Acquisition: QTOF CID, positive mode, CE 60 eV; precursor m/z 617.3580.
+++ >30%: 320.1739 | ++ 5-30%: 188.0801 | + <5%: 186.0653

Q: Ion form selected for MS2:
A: [2M+Na]+
Q: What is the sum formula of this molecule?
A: C18H23N3O
Q: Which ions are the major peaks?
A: 320.1739 C18H23N3NaO+, 188.0801 C8H11N3NaO+
Q: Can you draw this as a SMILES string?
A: Cc1ccc(C(C)N(C)C(=O)c2cn3c(n2)CCC3)c(C)c1
